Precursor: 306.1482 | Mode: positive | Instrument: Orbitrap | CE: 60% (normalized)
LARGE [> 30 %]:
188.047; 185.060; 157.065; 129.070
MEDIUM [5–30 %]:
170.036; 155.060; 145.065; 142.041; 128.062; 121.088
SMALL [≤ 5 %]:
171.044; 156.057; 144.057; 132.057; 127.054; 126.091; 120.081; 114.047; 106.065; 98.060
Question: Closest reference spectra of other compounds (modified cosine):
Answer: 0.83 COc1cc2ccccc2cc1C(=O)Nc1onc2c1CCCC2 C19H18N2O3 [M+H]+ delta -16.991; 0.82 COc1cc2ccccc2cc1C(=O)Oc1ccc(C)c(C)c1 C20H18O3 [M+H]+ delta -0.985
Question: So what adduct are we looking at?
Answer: [M+H]+
Question: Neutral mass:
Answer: 305.1416
Question: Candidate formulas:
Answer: C15H19F4NO (+2.1 ppm), C20H19NO2 (-2.1 ppm), C13H24FN3S2 (+4.4 ppm), C7H18F3N7O3 (-4.6 ppm); 13 CHNOPSFCl formulas within 5 ppm
Question: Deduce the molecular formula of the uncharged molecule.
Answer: C20H19NO2
Question: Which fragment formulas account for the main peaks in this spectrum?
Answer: 185.060 C12H9O2+; 157.065 C11H9O+; 129.070 C10H9+
Question: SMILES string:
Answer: COc1c(C(=O)Nc2ccc(C)cc2C)ccc2ccccc12
Question: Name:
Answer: N-(2,4-dimethylphenyl)-1-methoxy-2-naphthamide
